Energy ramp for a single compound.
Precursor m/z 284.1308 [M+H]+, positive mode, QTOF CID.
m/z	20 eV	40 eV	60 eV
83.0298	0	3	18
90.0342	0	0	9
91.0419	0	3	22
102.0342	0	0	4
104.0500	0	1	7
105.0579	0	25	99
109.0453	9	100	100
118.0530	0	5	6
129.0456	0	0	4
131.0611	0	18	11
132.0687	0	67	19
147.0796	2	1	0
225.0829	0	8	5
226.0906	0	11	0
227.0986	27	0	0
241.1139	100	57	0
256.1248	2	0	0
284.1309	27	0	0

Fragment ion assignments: 109.0453 C7H6F+. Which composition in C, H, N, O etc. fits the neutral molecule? C15H14FN5. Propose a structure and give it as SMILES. Cn1nnnc1-c1cccc(NCc2cccc(F)c2)c1.
